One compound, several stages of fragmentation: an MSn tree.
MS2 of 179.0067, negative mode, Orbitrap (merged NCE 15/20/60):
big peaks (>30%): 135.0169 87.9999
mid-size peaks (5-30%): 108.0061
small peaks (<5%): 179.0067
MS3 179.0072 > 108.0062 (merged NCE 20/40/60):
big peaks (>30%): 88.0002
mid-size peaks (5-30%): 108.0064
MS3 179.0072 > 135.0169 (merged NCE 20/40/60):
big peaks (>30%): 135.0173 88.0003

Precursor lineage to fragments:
C5H2F3N2O2- -(CO2)-> C4H2F3N2-
Determine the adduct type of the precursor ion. [M-H]-. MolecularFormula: C5H3F3N2O2. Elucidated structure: c1(C(=O)O)[nH]ncc1C(F)(F)F.
